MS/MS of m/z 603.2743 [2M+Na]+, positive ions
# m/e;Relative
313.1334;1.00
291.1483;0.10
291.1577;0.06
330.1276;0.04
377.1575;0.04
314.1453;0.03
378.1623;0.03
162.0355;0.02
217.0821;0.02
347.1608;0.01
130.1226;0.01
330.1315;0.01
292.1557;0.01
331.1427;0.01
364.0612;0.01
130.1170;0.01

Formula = C16H19FN2O2
Groups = amide; methoxy; benzene ring; indole; pyrrolidine; aryl fluoride
Smiles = COCC1(C)CCN(C(=O)c2c[nH]c3cccc(F)c23)C1
Instrument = Bruker timsTOF Pro 2
Collision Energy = stepped 20/40/60 eV
Ccs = 249.8
